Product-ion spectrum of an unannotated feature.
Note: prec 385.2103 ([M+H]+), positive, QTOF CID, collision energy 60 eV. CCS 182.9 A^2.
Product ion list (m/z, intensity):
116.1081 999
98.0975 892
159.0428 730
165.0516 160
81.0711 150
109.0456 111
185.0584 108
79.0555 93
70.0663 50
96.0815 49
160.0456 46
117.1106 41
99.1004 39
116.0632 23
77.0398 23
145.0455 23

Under [M+H]+, neutral M equals 385.2103 - 1.0073 = 384.2030 Da.
Mass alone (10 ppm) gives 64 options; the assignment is C20H27F3N2O2, error +1.5 ppm, RDBE 7.
Fragment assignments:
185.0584 C10H8F3+, loss of C10H20N2O2
159.0428 C8H6F3+, loss of C12H22N2O2
116.1081 C6H14NO+, loss of C14H14F3NO
98.0975 C6H12N+, loss of C14H16F3NO2
81.0711 C6H9+, loss of C14H19F3N2O2
Which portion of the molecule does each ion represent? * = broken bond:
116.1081 *N1CCCC(CO)C1
81.0711 *CC1(*)CCCC1
Verdict: C1CCC(CNC(=O)N2CCCC(CO)C2)(c2cccc(C(F)(F)F)c2)C1 (formula C20H27F3N2O2).
